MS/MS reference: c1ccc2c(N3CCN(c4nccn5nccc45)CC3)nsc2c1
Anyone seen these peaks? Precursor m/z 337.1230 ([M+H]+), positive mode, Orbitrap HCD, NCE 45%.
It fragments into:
# STRONG (>30%)
161.0822 [C8H9N4+]
# MEDIUM (5-30%)
177.0483 [C9H9N2S+] / 187.0981 [C10H11N4+]
# WEAK (<5%)
134.0712 / 203.0641 [C11H11N2S+] / 337.1242 [C17H17N6S+]
